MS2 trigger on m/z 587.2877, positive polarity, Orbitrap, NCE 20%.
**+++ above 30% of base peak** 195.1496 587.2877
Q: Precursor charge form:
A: [M+H]+
Q: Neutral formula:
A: C33H38N4O6
Q: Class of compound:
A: Camptothecins
Q: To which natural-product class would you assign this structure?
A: Alkaloids / Tryptophan alkaloids / Pyrroloquinoline alkaloids
Q: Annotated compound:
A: irinotecan
Q: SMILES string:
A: CCc1c2c(nc3ccc(OC(=O)N4CCC(N5CCCCC5)CC4)cc13)-c1cc3c(c(=O)n1C2)COC(=O)C3(O)CC
